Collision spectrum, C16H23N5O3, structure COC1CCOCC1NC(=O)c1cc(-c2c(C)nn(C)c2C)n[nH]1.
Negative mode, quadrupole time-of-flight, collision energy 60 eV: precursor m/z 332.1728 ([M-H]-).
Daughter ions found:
strong, 30-100%: m/z 160.0749 119.0482 175.0988 120.0562
medium, 5-30%: m/z 200.0931 132.0570 145.0519 134.0715
CCS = 192.1
